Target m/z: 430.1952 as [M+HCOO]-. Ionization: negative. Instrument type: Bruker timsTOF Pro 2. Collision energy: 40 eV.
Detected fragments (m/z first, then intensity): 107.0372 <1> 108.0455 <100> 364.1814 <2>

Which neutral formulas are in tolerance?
C19H26F3N3O2 (-1.9 ppm), C17H34ClFNO3P (+5.5 ppm), C18H31ClF3NO2 (-6.6 ppm); 58 CHNOPSFCl formulas within 10 ppm
Elemental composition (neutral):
C19H26F3N3O2
Formula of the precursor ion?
C20H27F3N3O4-
Fragmentation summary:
108.0455 C6H6NO-
Enter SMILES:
Cc1cnccc1OC1CCN(C(=O)NC2CCCC(C(F)(F)F)C2)CC1
